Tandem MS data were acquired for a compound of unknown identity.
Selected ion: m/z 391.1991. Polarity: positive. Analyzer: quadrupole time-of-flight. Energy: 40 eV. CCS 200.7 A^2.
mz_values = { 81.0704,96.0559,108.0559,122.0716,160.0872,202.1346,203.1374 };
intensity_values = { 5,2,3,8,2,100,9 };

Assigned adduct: [M+H]+. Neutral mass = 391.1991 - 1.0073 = 390.1918 Da.
With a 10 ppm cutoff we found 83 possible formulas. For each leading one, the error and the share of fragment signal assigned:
C20H22N8O +0.4 ppm, 100%
C15H22F4N8 +3.8 ppm, 100%
C19H26N4O5 +3.9 ppm, 100%
Spectrum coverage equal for C20H22N8O and C15H22F4N8. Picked C20H22N8O, +0.4 ppm, RDBE 14.
Which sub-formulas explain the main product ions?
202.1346 C12H16N3+, loss of C8H7N5O
122.0716 C6H8N3+, loss of C14H15N5O
108.0559 C5H6N3+, loss of C15H17N5O
81.0704 C6H9+, loss of C14H14N8O
Annotation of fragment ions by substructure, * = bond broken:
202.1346 *C1CC2CCCCC2N1c1ncccn1
81.0704 *C1CCCCC1*
Formula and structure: C20H22N8O; O=C(Nc1cnn(-c2ncccn2)c1)C1CC2CCCCC2N1c1ncccn1
